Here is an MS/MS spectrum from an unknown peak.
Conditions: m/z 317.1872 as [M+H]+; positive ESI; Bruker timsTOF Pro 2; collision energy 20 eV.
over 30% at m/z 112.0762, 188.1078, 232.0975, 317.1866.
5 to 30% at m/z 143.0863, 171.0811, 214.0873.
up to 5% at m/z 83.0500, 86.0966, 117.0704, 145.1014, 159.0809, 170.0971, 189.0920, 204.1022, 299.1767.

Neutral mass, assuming [M+H]+: 317.1872 - 1.0073 = 316.1799 Da.
Candidates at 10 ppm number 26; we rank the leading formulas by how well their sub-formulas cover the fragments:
C18H24N2O3 +3.9 ppm, 99%
C13H25ClN6O +6.6 ppm, 68%
C12H25N6O2P +7.2 ppm, 67%
C11H21FN8O2 +8.8 ppm, 67%
Taking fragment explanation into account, C18H24N2O3 ranks highest (+3.9 ppm; RDBE 8).
Formulas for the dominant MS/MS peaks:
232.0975 C13H14NO3+, loss of C5H11N
214.0873 C13H12NO2+, loss of C5H13NO
189.0920 C12H13O2+, loss of C6H12N2O
188.1078 C12H14NO+, loss of C6H11NO2
171.0811 C12H11O+, loss of C6H14N2O2
159.0809 C11H11O+, loss of C7H14N2O2
143.0863 C11H11+, loss of C7H14N2O3
112.0762 C6H10NO+, loss of C12H15NO2
Which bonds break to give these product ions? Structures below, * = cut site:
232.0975 *C(=O)N1CCC(c2ccccc2C(=O)O)CC1
214.0873 *C(=O)c1ccccc1C1CCN(C(*)=O)CC1
189.0920 *CCC(CC*)c1ccccc1C(=O)O
112.0762 *C(=O)N1CCC(C)C1
So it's CC1CCN(C(=O)N2CCC(c3ccccc3C(=O)O)CC2)C1, which fits C18H24N2O3.
